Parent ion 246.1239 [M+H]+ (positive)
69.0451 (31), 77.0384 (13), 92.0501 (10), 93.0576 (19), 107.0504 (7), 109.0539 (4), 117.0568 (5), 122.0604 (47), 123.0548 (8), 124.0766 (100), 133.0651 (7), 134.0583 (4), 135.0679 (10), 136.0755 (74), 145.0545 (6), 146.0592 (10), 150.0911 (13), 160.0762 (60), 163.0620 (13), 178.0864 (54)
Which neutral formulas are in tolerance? C13H15N3O2 (+0.8 ppm), C11H20NO3P (-5.9 ppm), C7H17F2N3O4 (-8.5 ppm); 10 CHNOPSFCl formulas within 10 ppm
Formula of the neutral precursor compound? C13H15N3O2
Q: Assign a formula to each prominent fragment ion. 160.0762 C10H10NO+, 136.0755 C8H10NO+, 124.0766 C7H10NO+
Diagnostic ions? 77.0384 = phenyl
SMILES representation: COc1ccc(NC(=O)CCn2cccn2)cc1
MS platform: Bruker timsTOF Pro 2
Which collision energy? 40 eV
CCS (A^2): 156.3
